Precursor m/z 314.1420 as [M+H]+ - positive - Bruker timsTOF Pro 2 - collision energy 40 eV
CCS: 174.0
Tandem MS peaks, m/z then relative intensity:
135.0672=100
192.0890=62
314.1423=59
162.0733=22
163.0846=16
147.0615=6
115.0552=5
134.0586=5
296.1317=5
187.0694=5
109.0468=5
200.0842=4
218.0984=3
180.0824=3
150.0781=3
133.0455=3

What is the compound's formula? C16H16FN5O. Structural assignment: n1nc2ccc(N3CC(O)CC3c3cccc(F)c3)nn2c1C.
